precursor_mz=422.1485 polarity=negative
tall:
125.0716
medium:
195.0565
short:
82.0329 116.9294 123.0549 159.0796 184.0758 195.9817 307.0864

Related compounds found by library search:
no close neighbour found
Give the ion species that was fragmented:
[M+HCOO]-
Possible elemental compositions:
C19H24ClN3O3 (-0.9 ppm), C18H29Cl2NO3 (-5.7 ppm), C12H26F3N5OS2 (-7.4 ppm), C14H24ClN5O5 (+9.8 ppm); 94 CHNOPSFCl formulas within 10 ppm
Neutral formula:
C19H24ClN3O3
Assigned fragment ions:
184.0758 C12H10NO-, 159.0796 C11H11O-, 125.0716 C6H9N2O-
Elucidated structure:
c1c(Cl)cccc1C1(CNC(=O)N2CC(=O)N(C3CC3)C2)CCOCC1
Instrument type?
Bruker timsTOF Pro 2
CE:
60 eV
CCS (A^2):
197.7
